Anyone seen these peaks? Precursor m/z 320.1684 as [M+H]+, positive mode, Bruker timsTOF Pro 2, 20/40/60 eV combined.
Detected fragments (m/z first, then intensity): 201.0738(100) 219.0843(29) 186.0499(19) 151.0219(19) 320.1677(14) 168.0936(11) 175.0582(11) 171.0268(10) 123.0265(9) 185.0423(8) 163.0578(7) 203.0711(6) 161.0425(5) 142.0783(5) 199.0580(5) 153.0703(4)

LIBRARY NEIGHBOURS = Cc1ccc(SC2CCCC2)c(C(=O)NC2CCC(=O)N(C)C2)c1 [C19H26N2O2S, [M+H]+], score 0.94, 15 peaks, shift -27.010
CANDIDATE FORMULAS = C18H25NO2S (+1.6 ppm), C10H21N7O5 (+2.2 ppm), C15H24ClF2N3 (-4.9 ppm), C16H24F3NS (+9.3 ppm); 27 CHNOPSFCl formulas within 10 ppm
FORMULA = C18H25NO2S
FRAGMENTS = 219.0843 C13H15OS+; 201.0738 C13H13S+; 186.0499 C12H10S+; 175.0582 C11H11S+; 151.0219 C8H7OS+
RDBE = 7
SMILES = Cc1ccc(SC2CCCC2)c(C(=O)N2CCC(O)CC2)c1
